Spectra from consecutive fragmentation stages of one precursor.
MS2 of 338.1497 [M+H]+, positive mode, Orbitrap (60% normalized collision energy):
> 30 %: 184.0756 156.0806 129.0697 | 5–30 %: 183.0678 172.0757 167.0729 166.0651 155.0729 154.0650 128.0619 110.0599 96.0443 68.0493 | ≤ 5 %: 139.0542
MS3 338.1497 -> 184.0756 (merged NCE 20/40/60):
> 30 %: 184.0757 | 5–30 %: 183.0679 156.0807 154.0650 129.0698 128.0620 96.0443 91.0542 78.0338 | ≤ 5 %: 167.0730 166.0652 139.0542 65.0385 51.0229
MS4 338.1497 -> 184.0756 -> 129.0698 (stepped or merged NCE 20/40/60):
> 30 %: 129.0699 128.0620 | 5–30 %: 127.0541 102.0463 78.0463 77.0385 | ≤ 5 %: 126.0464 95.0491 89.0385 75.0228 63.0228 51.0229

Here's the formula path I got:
C19H20N3O3+ -(C7H10N2O2)-> C12H10NO+ -(C2HNO)-> C10H9+
1. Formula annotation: C19H19N3O3
2. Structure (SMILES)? C(NC(=O)Cc1c(C)noc1C)c1cccnc1Oc1ccccc1
3. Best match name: 2-(3,5-DIMETHYL-1,2-OXAZOL-4-YL)-N-[(2-PHENOXYPYRIDIN-3-YL)METHYL]ACETAMIDE
